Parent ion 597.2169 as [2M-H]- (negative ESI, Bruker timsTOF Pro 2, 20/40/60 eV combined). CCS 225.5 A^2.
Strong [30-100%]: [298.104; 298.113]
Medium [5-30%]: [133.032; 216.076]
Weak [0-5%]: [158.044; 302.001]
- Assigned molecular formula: C13H13N7O2
- Structural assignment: COc1ccc(-n2ccc(C(=O)NCc3nnn[nH]3)n2)cc1
